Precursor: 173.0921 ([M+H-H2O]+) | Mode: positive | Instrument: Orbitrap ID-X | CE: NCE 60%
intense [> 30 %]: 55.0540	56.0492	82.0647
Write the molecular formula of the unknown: C7H14N2O4. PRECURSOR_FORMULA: C7H13N2O3+. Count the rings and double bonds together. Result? 2. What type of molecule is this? Organic acids and derivatives / Carboxylic acids and derivatives. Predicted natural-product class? Amino acids and Peptides / Small peptides. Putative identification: 2,6-Diaminopimelic acid. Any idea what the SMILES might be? O=C(O)C(N)CCCC(N)C(=O)O. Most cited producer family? Streptomycetaceae.
